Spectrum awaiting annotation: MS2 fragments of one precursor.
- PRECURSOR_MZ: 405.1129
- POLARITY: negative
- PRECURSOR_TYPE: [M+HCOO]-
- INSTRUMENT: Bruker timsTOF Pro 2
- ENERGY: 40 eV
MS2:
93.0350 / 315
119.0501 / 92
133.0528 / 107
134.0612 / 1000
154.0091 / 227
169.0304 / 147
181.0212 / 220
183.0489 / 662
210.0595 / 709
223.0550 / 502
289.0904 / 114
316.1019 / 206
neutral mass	360.1144
precursor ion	C19H21N2O6S-
fragments	316.1019 C17H18NO3S-, 210.0595 C10H12NO2S-, 183.0489 C9H11O2S-, 181.0212 C8H7NO2S-, 154.0091 C7H6O2S-, 134.0612 C8H8NO-, 119.0501 C8H7O-, 93.0350 C6H5O-
formula	C18H20N2O4S
rdbe	10
groups	urea; benzene ring
smiles	CCS(=O)(=O)c1ccc(CNC(=O)NC2COc3ccccc32)cc1
name	3-(2,3-dihydro-1-benzofuran-3-yl)-1-{[4-(ethanesulfonyl)phenyl]methyl}urea
